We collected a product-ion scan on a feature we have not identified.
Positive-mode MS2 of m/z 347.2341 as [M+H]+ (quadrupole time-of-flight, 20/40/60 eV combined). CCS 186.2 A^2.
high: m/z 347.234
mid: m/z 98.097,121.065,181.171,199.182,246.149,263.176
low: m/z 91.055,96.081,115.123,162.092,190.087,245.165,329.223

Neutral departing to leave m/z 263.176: C5H8O
Based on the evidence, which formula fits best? C20H30N2O3
Rings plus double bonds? 7
Molecular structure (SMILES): COc1cccc(CC(=O)N2CCCC(CNC(=O)C(C)(C)C)C2)c1
